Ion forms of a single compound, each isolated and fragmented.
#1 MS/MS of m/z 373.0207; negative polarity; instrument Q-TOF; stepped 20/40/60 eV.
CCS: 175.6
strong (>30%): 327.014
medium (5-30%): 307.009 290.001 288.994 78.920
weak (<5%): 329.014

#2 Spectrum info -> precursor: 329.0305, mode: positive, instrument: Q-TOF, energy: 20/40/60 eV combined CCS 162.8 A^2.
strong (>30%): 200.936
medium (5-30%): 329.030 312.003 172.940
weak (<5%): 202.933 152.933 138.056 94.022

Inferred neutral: 328.0225 from 373.0207 as [M+HCOO]-; 328.0232 from 329.0305 as [M+H]+
{"formula": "C13H14BrFN2O2", "fragments": "from the [M+H]+ precursor, 312.003 C13H12BrFNO2+, 200.936 C7H3BrFO+, 172.940 C6H3BrF+, 94.022 C6H3F+", "smiles": "CC1CN(C(=O)c2ccc(Br)cc2F)CC1C(N)=O", "name": "(3S,4S)-1-(4-bromo-2-fluorobenzoyl)-4-methylpyrrolidine-3-carboxamide"}
